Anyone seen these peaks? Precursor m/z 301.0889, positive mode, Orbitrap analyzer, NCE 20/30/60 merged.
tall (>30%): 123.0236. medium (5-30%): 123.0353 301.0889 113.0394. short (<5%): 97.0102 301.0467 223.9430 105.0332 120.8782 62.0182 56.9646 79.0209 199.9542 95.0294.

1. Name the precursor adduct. [M+H]+
2. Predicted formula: C15H10F2N4O
3. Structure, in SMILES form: Nc1nc(-c2ccc(F)cc2)nn1C(=O)c1ccc(F)cc1
